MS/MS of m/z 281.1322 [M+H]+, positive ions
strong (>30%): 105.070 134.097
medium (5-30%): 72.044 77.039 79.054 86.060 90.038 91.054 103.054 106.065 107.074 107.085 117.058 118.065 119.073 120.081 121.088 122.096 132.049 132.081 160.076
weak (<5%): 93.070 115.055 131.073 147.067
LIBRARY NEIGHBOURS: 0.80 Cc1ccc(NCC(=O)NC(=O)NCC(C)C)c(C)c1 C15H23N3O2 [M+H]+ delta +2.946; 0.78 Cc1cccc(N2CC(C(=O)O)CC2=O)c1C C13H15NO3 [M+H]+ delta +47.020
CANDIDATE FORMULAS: C14H20N2O2S (+1.3 ppm), C9H15F3N6O (-3.6 ppm), C19H17FO (-5.1 ppm), C13H25ClO2S (-5.2 ppm); 24 CHNOPSFCl formulas within 10 ppm
FORMULA: C14H20N2O2S
GROUPS: amide, thioether, benzene ring
SMILES: Cc1ccc(NC(=O)CSCC(=O)N(C)C)cc1C
INSTRUMENT: Bruker timsTOF Pro 2
COLLISION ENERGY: 60 eV
CCS: 168.2
